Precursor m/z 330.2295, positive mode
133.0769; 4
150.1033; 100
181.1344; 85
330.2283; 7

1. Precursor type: [M+H]+
2. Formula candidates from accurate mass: C18H27N5O (+2.0 ppm), C16H32N3O2P (-3.0 ppm), C12H29F2N5O3 (-4.9 ppm), C17H31NO5 (+6.1 ppm), C15H31N5OS (-8.2 ppm); 10 CHNOPSFCl formulas within 10 ppm
3. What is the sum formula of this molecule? C18H27N5O
4. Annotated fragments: 181.1344 C10H17N2O+; 150.1033 C8H12N3+; 133.0769 C8H9N2+
5. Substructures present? pyrazole
6. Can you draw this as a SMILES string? CCn1cc(C2OCCCC2CNc2cn(C)nc2C2CC2)cn1
7. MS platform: Bruker timsTOF Pro 2
8. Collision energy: 20 eV
9. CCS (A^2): 183.3
